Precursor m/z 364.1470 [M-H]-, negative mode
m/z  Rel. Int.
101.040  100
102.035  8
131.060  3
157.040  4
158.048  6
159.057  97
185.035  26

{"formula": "C21H20FN3O2", "smiles": "C(c1cccc(F)c1)C1CCCN1C(=O)Cc1n[nH]c(=O)c2ccccc12", "instrument": "Bruker timsTOF Pro 2", "collision_energy": "60 eV", "ccs": "185.7"}
